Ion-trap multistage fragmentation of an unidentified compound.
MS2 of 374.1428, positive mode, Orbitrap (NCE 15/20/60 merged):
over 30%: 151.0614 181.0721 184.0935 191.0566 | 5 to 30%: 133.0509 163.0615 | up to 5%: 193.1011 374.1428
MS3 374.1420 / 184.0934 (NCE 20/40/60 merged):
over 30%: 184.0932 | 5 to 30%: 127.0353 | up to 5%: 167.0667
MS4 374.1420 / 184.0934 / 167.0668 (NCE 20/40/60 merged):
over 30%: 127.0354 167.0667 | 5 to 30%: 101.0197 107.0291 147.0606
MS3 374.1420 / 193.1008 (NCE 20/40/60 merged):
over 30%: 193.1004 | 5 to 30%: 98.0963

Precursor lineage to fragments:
C18H18F2N5O2+, minus C8H6N4O2 gives C10H12F2N+, minus H3N gives C10H9F2+
Q: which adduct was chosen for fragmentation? [M+H]+. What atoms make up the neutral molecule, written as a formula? C18H17F2N5O2. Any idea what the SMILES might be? Cn1ncc2c(=O)n(CC(=O)N3CCC(c4c(F)cccc4F)C3)cnc21.
